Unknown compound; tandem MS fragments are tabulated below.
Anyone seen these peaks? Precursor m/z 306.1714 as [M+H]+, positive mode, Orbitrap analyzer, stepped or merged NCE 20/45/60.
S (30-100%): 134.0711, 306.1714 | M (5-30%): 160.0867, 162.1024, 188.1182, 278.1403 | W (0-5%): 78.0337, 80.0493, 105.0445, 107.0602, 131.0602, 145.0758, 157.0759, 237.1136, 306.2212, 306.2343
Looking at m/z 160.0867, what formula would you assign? C9H10N3+
Molecular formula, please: C18H19N5
Equivalents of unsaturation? 12
Putative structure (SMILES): C1C(n2cnc3ccccc32)CN1c1cc(C2CCC2)ncn1
